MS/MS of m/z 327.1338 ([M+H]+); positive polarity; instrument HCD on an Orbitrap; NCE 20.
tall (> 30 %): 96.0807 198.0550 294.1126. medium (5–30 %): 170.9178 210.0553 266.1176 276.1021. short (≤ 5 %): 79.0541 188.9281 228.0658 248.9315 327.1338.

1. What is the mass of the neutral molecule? 326.1267
2. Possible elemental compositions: C10H19F5N2O4 (+0.1 ppm), C18H18N2O4 (-0.4 ppm), C19H19FN2S (+3.8 ppm), C12H27N2O2PS2 (+4.2 ppm), C11H15FN8O3 (+4.3 ppm); 28 CHNOPSFCl formulas within 5 ppm
3. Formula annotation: C18H18N2O4
4. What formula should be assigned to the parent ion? C18H19N2O4+
5. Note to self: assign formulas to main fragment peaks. 294.1126 C18H16NO3+; 276.1021 C18H14NO2+; 266.1176 C17H16NO2+; 198.0550 C12H8NO2+; 96.0807 C6H10N+
6. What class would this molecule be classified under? Isoquinolones and derivatives
7. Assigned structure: O=C(CCCCCN1C(=O)c2cccc3cccc(c23)C1=O)NO
8. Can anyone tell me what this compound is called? scriptaid
